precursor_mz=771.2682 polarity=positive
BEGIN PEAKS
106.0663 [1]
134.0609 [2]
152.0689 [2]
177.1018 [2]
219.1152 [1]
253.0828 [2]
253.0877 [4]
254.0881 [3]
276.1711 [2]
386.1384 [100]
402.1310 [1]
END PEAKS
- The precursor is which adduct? [2M+H]+
- Neutral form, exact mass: 385.1308
- Determine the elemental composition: C16H23N3O6S
- Inferred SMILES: CS(=O)(=O)N(CC(=O)O)CC1CN(C(=O)CCc2ccncc2)CCO1
- Name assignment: 2-[N-({4-[3-(pyridin-4-yl)propanoyl]morpholin-2-yl}methyl)methanesulfonamido]acetic acid
- Instrument: Bruker timsTOF Pro 2
- CE: 60 eV
- Collision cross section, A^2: 238.4
